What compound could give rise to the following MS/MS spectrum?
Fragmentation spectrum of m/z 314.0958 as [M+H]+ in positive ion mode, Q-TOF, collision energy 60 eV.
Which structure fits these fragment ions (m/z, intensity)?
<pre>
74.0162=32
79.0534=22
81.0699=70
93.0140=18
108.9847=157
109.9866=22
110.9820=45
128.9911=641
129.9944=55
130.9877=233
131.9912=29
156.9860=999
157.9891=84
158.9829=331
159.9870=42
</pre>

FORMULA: C15H17ClFNO3
RDBE: 7
SMILES: COC(=O)C1(NC(=O)c2c(F)cccc2Cl)CCCCC1
